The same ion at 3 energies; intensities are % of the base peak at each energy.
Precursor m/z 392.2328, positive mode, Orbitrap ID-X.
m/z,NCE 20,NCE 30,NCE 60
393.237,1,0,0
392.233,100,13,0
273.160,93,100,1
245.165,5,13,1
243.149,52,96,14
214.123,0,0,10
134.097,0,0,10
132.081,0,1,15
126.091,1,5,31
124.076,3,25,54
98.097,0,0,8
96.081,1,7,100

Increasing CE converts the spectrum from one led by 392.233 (C24H30N3O2+) to one led by 96.081 (C6H10N+).
Question: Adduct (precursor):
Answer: [M+H]+
Question: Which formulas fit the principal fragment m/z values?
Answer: 273.160 C16H21N2O2+, 245.165 C15H21N2O+, 243.149 C15H19N2O+, 132.081 C9H10N+, 126.091 C7H12NO+, 124.076 C7H10NO+, 96.081 C6H10N+
Question: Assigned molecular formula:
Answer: C24H29N3O2
Question: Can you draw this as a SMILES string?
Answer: Cc1cc(C)cc(NC(=O)CN2CCC(C(=O)N3CCc4ccccc43)CC2)c1
